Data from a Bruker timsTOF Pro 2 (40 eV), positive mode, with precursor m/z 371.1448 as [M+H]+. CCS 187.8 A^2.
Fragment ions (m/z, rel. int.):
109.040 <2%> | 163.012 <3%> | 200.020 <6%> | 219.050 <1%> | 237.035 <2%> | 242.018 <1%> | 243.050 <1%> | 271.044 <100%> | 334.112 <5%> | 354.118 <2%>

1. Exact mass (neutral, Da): 370.1365
2. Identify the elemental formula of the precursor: C15H18F3N6O2+
3. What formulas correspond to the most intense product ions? 334.112 C15H14F2N5O2+, 271.044 C10H6F3N4O2+, 163.012 C5H2F3N2O+
4. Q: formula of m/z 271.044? C10H6F3N4O2+
5. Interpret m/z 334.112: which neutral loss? FH4N
6. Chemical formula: C15H17F3N6O2
7. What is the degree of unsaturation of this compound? 9
8. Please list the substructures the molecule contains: amide; methoxy; primary amine; piperidine; pyrazole; trifluoromethyl
9. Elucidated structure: COc1ccc(-n2ncc(C(=O)N3CCCC(N)C3)c2C(F)(F)F)nn1
10. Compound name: 1-[1-(6-methoxypyridazin-3-yl)-5-(trifluoromethyl)-1H-pyrazole-4-carbonyl]piperidin-3-amine
